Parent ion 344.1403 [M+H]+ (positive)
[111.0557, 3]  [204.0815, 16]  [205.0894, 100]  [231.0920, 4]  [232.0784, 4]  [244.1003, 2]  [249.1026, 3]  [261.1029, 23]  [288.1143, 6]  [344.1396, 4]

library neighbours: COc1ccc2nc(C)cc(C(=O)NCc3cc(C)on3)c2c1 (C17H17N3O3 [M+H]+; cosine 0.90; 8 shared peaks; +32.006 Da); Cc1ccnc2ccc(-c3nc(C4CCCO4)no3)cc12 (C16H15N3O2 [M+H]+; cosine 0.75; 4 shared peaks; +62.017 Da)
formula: C21H17N3O2
fragments: 261.1029 C17H13N2O+; 232.0784 C16H10NO+; 231.0920 C16H11N2+; 205.0894 C15H11N+; 204.0815 C15H10N+
name: N-[(5-methyl-1,2-oxazol-3-yl)methyl]-2-phenylquinoline-4-carboxamide
smiles: Cc1cc(CNC(=O)c2cc(-c3ccccc3)nc3ccccc23)no1
instrument: Bruker timsTOF Pro 2
collision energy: 40 eV
ccs: 186.6
